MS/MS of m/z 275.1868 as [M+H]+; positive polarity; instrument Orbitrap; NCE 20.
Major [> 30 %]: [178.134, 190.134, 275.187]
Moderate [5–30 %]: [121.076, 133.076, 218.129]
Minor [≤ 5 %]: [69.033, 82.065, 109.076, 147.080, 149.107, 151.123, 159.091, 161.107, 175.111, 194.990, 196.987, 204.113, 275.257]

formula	C15H22N4O
smiles	CN1CCN(c2ncccc2CNC(=O)C2CC2)CC1
